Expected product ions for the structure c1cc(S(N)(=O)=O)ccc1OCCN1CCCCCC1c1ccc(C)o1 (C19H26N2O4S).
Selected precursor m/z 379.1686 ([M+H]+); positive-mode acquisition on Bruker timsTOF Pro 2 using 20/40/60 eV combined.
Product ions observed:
│ Product m/z │ I(rel) │
│ 77.0395 │ 5 │
│ 79.0552 │ 4 │
│ 81.0709 │ 4 │
│ 91.0548 │ 9 │
│ 93.0704 │ 4 │
│ 95.0496 │ 48 │
│ 119.0862 │ 6 │
│ 121.0653 │ 5 │
│ 121.1017 │ 5 │
│ 163.1125 │ 37 │
│ 362.1433 │ 4 │
│ 379.1696 │ 100 │
CCS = 189.4
